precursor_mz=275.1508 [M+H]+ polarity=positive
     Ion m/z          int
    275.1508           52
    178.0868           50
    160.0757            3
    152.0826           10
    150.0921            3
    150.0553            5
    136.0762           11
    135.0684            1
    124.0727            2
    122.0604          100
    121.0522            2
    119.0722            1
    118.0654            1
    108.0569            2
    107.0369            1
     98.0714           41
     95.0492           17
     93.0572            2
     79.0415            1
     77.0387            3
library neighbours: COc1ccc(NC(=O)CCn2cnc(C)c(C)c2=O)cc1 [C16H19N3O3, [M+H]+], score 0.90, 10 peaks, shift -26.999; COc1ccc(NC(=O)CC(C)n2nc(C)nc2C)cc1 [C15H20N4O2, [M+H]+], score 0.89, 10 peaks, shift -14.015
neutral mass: 274.1430
formula: C14H18N4O2
fragments: 178.0868 C10H12NO2+; 136.0762 C8H10NO+; 122.0604 C7H8NO+; 98.0714 C4H8N3+; 95.0492 C6H7O+
diagnostic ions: 77.0387 = phenyl
smiles: COc1ccc(NC(=O)CCn2nc(C)nc2C)cc1
instrument: Bruker timsTOF Pro 2
collision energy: 20/40/60 eV combined
ccs: 168.6
